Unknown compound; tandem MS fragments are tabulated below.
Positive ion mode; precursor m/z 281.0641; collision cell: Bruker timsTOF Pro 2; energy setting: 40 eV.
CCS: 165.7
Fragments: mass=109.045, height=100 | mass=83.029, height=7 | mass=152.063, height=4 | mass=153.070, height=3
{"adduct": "[M+H]+", "fragments": "152.063 C12H8+; 109.045 C7H6F+", "diagnostic_ions": "109.045 = fluorobenzyl", "formula": "C14H13FO3S", "rdbe": "8", "groups": "sulfone, benzene ring, aryl fluoride", "smiles": "CS(=O)(=O)c1ccc(OCc2ccccc2F)cc1"}
